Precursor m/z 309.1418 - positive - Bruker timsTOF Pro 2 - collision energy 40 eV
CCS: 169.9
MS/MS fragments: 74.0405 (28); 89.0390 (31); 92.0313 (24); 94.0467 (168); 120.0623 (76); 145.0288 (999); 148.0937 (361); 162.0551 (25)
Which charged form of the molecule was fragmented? [M+H]+
Determine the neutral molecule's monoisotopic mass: 308.1336
Assignment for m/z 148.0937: C7H12F2N+
Deduce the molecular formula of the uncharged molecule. C16H18F2N2O2
Best-matching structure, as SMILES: O=C(NCC1CCCN1CC(F)F)c1coc2ccccc12
